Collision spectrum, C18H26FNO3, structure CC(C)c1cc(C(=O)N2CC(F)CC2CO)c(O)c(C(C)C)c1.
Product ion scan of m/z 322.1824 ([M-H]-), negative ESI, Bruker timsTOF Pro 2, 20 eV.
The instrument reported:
322.1821|112 [C18H25FNO3-]; 302.1759|999 [C18H24NO3-]; 272.1648|58 [C17H22NO2-]; 221.1187|557; 177.1286|24 [C12H17O-]
CCS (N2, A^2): 194.0
